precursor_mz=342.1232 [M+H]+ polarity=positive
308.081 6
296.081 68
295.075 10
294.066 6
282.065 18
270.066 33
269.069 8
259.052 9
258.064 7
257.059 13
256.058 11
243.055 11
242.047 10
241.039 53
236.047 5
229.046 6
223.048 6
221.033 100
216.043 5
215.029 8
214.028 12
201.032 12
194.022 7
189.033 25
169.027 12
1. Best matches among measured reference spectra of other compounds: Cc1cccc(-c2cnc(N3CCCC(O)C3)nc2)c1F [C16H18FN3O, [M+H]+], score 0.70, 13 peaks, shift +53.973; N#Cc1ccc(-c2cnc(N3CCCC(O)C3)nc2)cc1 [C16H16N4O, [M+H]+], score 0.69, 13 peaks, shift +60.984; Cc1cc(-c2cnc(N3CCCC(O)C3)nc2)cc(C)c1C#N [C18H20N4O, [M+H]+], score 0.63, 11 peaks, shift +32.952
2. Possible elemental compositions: C12H17FN7O2P (-1.8 ppm), C16H15F4N3O (+2.3 ppm), C10H18ClF2N7O2 (-5.7 ppm); 62 CHNOPSFCl formulas within 10 ppm
3. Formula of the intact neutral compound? C16H15F4N3O
4. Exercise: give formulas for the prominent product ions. 296.081 C14H10F4N3+; 282.065 C13H8F4N3+; 270.066 C12H8F4N3+; 241.039 C11H5F4N2+; 221.033 C11H4F3N2+
5. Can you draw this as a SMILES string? n1cc(-c2ccc(F)c(C(F)(F)F)c2)cnc1N1CCCC(O)C1
6. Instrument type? Bruker timsTOF Pro 2
7. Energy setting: 60 eV
8. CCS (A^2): 178.9
